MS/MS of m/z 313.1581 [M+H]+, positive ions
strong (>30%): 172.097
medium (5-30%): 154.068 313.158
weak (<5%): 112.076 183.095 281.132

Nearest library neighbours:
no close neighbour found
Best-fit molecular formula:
C15H24N2O3S
Which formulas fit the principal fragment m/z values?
183.095 C9H15N2S+; 172.097 C8H14NO3+; 154.068 C8H12NS+
Structure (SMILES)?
COC1(C(=O)O)CCN(Cc2nc(C(C)(C)C)cs2)CC1
Instrument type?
Orbitrap ID-X
Collision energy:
30% (normalized)
